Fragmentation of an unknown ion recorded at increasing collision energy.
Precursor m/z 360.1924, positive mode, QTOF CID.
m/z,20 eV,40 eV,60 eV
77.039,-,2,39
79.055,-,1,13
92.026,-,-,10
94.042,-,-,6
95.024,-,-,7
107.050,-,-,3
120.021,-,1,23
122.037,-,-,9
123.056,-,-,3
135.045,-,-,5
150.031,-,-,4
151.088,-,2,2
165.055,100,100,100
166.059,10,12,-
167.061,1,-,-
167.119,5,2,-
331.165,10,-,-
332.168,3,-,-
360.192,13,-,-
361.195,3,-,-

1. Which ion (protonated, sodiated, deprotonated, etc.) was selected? [M+H]+
2. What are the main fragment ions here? 331.165 C18H23N2O4+, 165.055 C9H9O3+, 79.055 C6H7+, 77.039 C6H5+
3. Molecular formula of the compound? C19H25N3O4
4. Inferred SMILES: CCn1nccc1C1OCCC1CNCc1cc(OC)c2c(c1)OCO2
5. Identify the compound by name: {[(2R,3S)-2-(1-ethyl-1H-pyrazol-5-yl)oxolan-3-yl]methyl}[(7-methoxy-1,3-dioxaindan-5-yl)methyl]amine
